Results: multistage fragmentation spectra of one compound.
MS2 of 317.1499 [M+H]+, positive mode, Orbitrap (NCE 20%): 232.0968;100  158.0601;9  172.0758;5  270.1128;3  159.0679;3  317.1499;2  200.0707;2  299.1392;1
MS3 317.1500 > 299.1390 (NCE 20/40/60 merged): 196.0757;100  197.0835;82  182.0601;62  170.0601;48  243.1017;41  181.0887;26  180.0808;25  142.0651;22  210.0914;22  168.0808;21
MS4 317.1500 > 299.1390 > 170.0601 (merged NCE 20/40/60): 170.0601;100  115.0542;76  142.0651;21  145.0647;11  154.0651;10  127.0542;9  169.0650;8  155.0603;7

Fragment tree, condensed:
C17H21N2O4+ -(H2O)-> C17H19N2O3+ -(C6H11NO2)-> C11H8NO+
FORMULA	C17H20N2O4
SMILES	COC(=O)COc1ccc(NC(=O)C(C)CN)c2ccccc12
